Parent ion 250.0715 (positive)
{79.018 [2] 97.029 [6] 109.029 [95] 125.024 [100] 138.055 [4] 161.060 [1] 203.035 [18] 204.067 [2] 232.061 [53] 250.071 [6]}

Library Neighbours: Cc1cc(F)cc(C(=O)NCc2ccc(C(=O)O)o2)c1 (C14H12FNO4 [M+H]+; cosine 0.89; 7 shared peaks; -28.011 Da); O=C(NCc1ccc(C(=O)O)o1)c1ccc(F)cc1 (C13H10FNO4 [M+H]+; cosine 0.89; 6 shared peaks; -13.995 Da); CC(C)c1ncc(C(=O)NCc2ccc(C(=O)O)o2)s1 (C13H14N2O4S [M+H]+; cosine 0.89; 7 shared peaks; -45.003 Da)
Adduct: [M+H]+
Neutral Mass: 249.0637
Candidate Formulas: C7H14F3NO3S (-1.7 ppm), C12H11NO5 (+2.0 ppm), C9H12FNO6 (-2.6 ppm), C13H7N5O (-3.4 ppm), C7H12ClF4N3 (-5.5 ppm); 16 CHNOPSFCl formulas within 10 ppm
Formula: C12H11NO5
Smiles: Cc1occc1C(=O)NCc1ccc(C(=O)O)o1
Instrument: Bruker timsTOF Pro 2
Collision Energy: 20 eV
Ccs: 152.8
